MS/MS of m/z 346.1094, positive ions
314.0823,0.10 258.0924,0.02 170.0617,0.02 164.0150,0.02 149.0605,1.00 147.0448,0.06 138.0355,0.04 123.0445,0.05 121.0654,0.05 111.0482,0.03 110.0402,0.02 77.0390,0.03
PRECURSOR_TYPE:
[M+H]+
Which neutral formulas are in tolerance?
C18H16FNO5 (+2.5 ppm), C21H16ClN3 (-3.3 ppm), C12H17FN5O4P (+5.5 ppm), C11H19ClF3N5S (+5.6 ppm), C16H16ClN5O2 (+8.3 ppm); 76 CHNOPSFCl formulas within 10 ppm
Empirical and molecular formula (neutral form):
C18H16FNO5
Anything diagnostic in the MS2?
77.0390 = phenyl
Functional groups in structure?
ester, amide, methoxy, benzene ring, aryl fluoride
Proposed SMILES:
COC(=O)c1cc(NC(=O)Cc2ccc3c(c2)OCCO3)ccc1F
Which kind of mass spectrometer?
Bruker timsTOF Pro 2
Collision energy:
40 eV
CCS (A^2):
185.5
